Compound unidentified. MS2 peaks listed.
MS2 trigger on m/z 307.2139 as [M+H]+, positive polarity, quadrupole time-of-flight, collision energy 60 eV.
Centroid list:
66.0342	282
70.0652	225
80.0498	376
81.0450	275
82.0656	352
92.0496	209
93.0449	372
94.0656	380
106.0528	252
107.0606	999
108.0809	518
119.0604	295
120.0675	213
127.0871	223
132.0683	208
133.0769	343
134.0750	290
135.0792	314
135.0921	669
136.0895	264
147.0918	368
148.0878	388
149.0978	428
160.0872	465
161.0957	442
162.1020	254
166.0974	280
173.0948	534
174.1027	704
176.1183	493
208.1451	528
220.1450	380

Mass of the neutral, [M+H]+ basis: 307.2139 - 1.0073 = 306.2066 Da
With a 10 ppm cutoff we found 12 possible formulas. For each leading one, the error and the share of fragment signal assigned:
C16H26N4O2 +3.4 ppm, 98%
C9H23FN10O +8.5 ppm, 63%
C21H26N2 -9.7 ppm, 51%
Formula C16H26N4O2 matches the most product ion signal (+3.4 ppm, 6 rings plus double bonds).
Which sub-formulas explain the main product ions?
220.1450 C12H18N3O+, loss of C4H9NO
208.1451 C11H18N3O+, loss of C5H9NO
176.1183 C10H14N3+, loss of C6H13NO2
174.1027 C10H12N3+, loss of C6H15NO2
160.0872 C9H10N3+, loss of C7H17NO2
148.0878 C8H10N3+, loss of C8H17NO2
135.0921 C8H11N2+, loss of C8H16N2O2
108.0809 C7H10N+, loss of C9H17N3O2
107.0606 C6H7N2+, loss of C10H20N2O2
The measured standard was 4-[2-(methoxymethyl)-6-methylpyrimidin-4-yl]-6,6-dimethyl-1-(propan-2-yl)piperazin-2-one (C16H26N4O2), SMILES COCc1nc(C)cc(N2CC(=O)N(C(C)C)C(C)(C)C2)n1.
